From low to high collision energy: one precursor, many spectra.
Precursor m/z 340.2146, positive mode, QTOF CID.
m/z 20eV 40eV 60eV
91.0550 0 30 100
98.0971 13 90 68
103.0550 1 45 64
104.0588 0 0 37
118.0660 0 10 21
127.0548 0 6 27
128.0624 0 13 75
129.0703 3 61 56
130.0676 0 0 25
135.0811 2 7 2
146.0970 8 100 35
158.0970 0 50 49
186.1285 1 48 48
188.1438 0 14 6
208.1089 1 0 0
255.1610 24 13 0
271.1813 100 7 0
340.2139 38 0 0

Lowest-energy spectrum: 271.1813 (C17H23N2O+) on top. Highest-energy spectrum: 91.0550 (C7H7+) on top.
Question: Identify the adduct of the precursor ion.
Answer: [M+H]+
Question: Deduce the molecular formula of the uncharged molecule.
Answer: C19H25N5O
Question: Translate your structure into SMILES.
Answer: O=C(NC1CC1)C(c1ccccc1)N1CCC(Cn2ccnn2)CC1
